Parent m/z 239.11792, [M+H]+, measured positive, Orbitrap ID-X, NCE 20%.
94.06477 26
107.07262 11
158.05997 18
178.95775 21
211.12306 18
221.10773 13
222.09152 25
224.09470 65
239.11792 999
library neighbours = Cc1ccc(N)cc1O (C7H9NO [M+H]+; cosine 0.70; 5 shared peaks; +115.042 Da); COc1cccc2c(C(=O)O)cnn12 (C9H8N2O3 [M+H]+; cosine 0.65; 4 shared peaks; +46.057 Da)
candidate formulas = C15H14N2O (+0.1 ppm), C7H16ClFN6 (-1.1 ppm), C7H18N4O3S (+2.9 ppm), C12H15FN2O2 (-4.7 ppm)
formula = C15H14N2O
fragments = 224.09470 C14H12N2O+
